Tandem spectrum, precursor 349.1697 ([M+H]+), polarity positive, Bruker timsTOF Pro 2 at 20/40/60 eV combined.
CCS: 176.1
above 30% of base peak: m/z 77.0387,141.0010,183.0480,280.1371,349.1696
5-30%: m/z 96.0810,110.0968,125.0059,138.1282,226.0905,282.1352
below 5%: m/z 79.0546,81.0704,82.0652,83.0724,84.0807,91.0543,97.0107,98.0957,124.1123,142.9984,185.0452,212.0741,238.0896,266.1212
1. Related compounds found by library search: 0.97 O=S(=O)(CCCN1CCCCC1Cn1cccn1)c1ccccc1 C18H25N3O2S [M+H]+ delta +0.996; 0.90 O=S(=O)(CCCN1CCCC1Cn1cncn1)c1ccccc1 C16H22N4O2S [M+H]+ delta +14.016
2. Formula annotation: C17H24N4O2S
3. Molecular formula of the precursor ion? C17H25N4O2S+
4. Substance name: 1-[3-(benzenesulfonyl)propyl]-2-[(1H-1,2,4-triazol-1-yl)methyl]piperidine
5. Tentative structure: O=S(=O)(CCCN1CCCCC1Cn1cncn1)c1ccccc1
